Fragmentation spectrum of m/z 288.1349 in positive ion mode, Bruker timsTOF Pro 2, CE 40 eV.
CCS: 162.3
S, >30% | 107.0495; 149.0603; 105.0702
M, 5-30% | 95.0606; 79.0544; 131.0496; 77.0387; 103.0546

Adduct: [M+H]+. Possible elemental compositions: C15H17N3O3 (+2.2 ppm), C10H23F2N3S2 (-8.8 ppm), C8H22FN5OS2 (+9.2 ppm), C12H21N3O3S (-9.5 ppm), C9H22ClN3O5 (+9.8 ppm); 28 CHNOPSFCl formulas within 10 ppm. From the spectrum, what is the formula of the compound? C15H17N3O3. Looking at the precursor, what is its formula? C15H18N3O3+. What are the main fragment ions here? 149.0603 C9H9O2+; 107.0495 C7H7O+; 105.0702 C8H9+; 95.0606 C5H7N2+; 79.0544 C6H7+. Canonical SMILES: CC(C(=O)NCc1ccc(CC(=O)O)cc1)n1cccn1.
